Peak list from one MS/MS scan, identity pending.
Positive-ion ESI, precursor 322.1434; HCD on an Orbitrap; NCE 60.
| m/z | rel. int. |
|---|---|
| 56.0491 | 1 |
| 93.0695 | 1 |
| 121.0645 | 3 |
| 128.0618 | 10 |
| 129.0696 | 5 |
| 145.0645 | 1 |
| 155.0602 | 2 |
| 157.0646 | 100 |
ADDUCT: [M+H]+
FORMULA: C20H19NO3
SMILES: CC(Oc1ccccc1)C(=O)NCc1ccc(-c2ccoc2)cc1
NAME: N-(4-(furan-3-yl)benzyl)-2-phenoxypropanamide
